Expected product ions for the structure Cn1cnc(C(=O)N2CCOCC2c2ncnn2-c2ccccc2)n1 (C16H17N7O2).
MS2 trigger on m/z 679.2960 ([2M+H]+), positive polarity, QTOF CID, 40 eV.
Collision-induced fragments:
high [30-100%]: 340.151 [C16H18N7O2+] | mid [5-30%]: 153.079 [C6H9N4O+], 255.097 | low [0-5%]: 195.092
